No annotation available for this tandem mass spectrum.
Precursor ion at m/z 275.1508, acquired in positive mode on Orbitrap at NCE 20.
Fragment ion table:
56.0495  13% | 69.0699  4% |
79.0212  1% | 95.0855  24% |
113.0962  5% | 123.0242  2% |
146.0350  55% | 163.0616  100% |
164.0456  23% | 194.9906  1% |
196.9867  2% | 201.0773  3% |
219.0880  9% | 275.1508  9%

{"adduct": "[M+H]+", "precursor_ion": "C14H19N4O2+", "formula": "C14H18N4O2", "smiles": "CC1(C)CC(NC(=O)c2cnn3cccnc23)CCO1"}
